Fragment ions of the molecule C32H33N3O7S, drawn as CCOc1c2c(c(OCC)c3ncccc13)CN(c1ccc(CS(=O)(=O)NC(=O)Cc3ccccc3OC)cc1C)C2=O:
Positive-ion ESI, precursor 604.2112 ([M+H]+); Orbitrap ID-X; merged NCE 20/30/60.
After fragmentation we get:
105.070   10
120.081   20
172.040   3
188.035   4
200.035   47
200.071   6
228.066   18
228.103   3
289.098   9
290.106   4
317.093   56
318.101   10
319.109   3
334.096   4
375.171   100
391.167   5
